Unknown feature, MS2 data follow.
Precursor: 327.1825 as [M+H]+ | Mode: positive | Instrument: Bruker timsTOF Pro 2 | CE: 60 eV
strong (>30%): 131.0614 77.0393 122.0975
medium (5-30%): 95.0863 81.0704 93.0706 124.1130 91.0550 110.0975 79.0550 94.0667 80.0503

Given [M+H]+, one obtains M = 327.1825 - 1.0073 = 326.1752 Da.
Mass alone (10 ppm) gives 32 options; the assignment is C18H22N4O2, error +2.9 ppm, RDBE 10.
Interpreting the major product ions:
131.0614 C8H7N2+, loss of C10H16N2O2
122.0975 C8H12N+, loss of C10H11N3O2
95.0863 C7H11+, loss of C11H12N4O2
81.0704 C6H9+, loss of C12H14N4O2
77.0393 C6H5+, loss of C12H18N4O2; phenyl
Q: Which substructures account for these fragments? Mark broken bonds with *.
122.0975 *CN1CC2CCCC2(*)C1
77.0393 *c1ccccc1
Candidate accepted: CNC(=O)CN1CC2CCCC2(c2nc(-c3ccccc3)no2)C1, C18H22N4O2.
